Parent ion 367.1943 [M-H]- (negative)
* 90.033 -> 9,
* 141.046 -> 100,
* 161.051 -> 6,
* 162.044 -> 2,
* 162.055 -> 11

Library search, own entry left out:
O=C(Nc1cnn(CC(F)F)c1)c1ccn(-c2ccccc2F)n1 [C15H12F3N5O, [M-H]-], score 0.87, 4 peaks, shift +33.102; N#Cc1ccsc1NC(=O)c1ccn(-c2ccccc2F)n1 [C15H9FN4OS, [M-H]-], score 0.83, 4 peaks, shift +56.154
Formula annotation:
C21H25FN4O
Detected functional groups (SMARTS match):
urea, benzene ring, piperidine, imidazole, aryl fluoride
In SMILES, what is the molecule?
O=C(NCc1ccc(-n2ccnc2)c(F)c1)N1CCCC2(CC=CCC2)C1
Instrument:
Bruker timsTOF Pro 2
Collision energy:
60 eV
CCS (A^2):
196.0
